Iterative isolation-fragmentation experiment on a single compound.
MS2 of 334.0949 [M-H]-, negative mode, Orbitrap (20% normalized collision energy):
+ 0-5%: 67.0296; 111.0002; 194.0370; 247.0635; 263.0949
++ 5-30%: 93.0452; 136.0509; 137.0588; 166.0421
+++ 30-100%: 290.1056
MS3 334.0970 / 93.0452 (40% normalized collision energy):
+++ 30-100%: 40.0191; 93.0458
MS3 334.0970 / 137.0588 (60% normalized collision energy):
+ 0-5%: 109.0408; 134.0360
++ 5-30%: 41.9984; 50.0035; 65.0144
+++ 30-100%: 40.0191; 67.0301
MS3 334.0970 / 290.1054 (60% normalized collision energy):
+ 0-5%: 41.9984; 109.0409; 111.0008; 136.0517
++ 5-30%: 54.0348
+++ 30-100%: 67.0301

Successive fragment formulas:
C16H17ClN3O3-, minus C11H12ClNO3 gives C5H5N2-
C16H17ClN3O3-, minus C10H10ClO2 gives C6H7N3O-
C16H17ClN3O3-, minus CO2 gives C15H17ClN3O-
Deduce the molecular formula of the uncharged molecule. C16H18ClN3O3
Translate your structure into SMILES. CCC(NC(=O)C(C)n1cccn1)(C(=O)O)c1ccc(Cl)cc1
